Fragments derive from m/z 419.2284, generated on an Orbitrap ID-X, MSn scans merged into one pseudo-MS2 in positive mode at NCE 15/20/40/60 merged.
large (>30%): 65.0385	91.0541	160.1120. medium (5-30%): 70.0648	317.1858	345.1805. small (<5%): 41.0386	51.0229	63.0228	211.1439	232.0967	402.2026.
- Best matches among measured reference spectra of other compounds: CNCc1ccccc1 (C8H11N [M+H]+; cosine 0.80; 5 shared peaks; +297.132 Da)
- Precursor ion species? [M+H]+
- Formula: C21H30N4O5
- Functional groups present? amide, carbamate, benzene ring, pyrrolidine
- Putative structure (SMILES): CC(C)CC(NC(=O)C1CCCN1C(=O)OCc1ccccc1)C(=O)NCC(N)=O
- Any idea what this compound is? Z-Pro-leu-gly-NH2
